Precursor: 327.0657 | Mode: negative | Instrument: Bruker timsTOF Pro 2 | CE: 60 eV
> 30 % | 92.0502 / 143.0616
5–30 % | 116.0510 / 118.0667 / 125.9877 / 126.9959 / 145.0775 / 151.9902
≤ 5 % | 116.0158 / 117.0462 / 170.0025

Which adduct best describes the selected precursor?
[M-H]-
Possible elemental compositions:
C16H13ClN4O2 (+0.8 ppm), C14H9FN6O3 (+2.9 ppm), C12H21ClO6S (-5.4 ppm), C9H10ClFN10O (+5.5 ppm), C11H10F6N4O (-8.9 ppm); 92 CHNOPSFCl formulas within 10 ppm
Elemental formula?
C16H13ClN4O2
What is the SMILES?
O=C(NCc1cn(-c2ccccc2)nn1)c1ccc(O)c(Cl)c1
